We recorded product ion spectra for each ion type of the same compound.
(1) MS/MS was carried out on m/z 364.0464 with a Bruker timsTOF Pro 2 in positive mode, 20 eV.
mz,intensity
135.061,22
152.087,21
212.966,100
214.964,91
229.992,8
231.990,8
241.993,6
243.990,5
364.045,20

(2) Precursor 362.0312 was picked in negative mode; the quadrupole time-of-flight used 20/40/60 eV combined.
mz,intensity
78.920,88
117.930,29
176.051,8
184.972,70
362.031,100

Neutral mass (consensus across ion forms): 363.0391 from 364.0464 as [M+H]+; 363.0385 from 362.0312 as [M-H]-
Elemental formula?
C16H15BrFN3O
Assigned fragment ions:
from the [M+H]+ precursor, 241.993 C8H9BrN3O+; 229.992 C7H9BrN3O+; 212.966 C7H6BrN2O+; 152.087 C9H11FN+; 135.061 C9H8F+
Predicted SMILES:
c1ccc(C2CC2NC(=O)c2[nH]nc(C3CC3)c2Br)cc1F
